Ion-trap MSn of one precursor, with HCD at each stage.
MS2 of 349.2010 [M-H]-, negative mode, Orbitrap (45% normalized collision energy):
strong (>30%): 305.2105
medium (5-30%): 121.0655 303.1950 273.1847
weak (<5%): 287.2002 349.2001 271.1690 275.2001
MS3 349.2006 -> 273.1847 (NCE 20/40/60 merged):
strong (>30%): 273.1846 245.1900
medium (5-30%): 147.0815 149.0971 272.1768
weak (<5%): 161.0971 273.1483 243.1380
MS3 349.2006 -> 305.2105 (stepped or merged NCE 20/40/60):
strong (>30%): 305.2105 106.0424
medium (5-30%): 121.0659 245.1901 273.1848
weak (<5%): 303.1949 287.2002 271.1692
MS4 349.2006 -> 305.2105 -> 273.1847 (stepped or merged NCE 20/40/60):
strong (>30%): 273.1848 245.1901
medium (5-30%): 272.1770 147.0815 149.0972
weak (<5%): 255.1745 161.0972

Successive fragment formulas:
C20H29O5- -(C2H4O3)-> C18H25O2-
C20H29O5- -(CO2)-> C19H29O3- -(CH4O)-> C18H25O2-
formula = C20H30O5
class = Naphthofurans
smiles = CC1C2=CC(=O)OC2(O)CC2C1C(O)CC1C(C)(CO)CCCC21C
